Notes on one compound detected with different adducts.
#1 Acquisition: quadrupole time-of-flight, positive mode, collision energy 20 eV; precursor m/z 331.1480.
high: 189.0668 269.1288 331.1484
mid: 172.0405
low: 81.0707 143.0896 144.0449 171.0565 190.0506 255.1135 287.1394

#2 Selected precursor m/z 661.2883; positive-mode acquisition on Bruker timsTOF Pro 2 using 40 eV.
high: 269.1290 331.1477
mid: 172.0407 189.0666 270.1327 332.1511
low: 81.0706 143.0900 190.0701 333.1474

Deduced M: 330.1407 from 331.1480 as [M+H]+, 330.1405 from 661.2883 as [2M+H]+.
Q: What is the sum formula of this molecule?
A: C18H22N2O2S
Q: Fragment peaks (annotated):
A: from the [M+H]+ precursor, 269.1288 C16H17N2O2+; 189.0668 C10H9N2O2+; 172.0405 C10H6NO2+; 143.0896 C8H15S+; 81.0707 C6H9+
Q: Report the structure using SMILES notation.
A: c1(=O)[nH]c(C(=O)NC2CCCC(SCC)C2)cc2ccccc12
